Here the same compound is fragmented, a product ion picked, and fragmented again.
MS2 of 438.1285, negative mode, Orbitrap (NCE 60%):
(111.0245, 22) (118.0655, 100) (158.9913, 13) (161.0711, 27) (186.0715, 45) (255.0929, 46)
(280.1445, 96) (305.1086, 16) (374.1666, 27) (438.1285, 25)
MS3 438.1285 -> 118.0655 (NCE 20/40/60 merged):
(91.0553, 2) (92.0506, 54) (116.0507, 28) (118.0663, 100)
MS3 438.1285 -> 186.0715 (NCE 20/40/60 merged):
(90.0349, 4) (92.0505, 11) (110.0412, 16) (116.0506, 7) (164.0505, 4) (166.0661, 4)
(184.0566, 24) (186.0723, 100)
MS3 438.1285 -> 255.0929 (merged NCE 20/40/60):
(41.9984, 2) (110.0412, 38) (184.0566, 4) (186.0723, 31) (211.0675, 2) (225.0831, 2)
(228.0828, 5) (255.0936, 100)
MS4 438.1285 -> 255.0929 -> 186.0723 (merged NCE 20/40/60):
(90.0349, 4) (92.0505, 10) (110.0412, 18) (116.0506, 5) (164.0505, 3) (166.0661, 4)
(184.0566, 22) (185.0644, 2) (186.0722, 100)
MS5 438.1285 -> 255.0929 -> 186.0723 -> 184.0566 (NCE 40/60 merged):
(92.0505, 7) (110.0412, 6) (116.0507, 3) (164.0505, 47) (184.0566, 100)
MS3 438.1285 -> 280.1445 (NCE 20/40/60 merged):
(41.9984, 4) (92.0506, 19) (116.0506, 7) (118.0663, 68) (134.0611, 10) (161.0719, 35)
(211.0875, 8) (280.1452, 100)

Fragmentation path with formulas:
C23H21FN3O3S- -(C15H13FN2O3S)-> C8H8N-
C23H21FN3O3S- -(C6H3FO2S)-> C17H18N3O-
Question: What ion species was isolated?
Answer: [M-H]-
Question: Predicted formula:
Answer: C23H22FN3O3S
Question: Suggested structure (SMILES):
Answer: O=C(c1cccc(NS(=O)(=O)c2cccc(F)c2)c1)N1CCN(c2ccccc2)CC1
